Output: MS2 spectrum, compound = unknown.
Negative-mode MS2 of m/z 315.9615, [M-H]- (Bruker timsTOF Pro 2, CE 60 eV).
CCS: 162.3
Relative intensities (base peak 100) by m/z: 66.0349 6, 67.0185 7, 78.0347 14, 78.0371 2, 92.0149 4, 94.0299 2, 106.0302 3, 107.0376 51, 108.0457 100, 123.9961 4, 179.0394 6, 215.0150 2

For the [M-H]- case the neutral comes to 315.9615 + 1.0073 = 316.9688 Da.
Taking C12H9Cl2NO3S from the 63 candidates at 10 ppm (+2.4 ppm error, RDBE 8).
The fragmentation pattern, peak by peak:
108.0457 C6H6NO-, loss of C6H2Cl2O2S
107.0376 C6H5NO-, loss of C6H3Cl2O2S
78.0347 C5H4N-, loss of C7H4Cl2O3S
Likely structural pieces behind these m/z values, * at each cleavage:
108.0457 *Nc1cccc(O)c1
107.0376 *Nc1cccc(O)c1
Output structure c1cc(Cl)cc(S(=O)(=O)Nc2cccc(O)c2)c1Cl, formula C12H9Cl2NO3S.
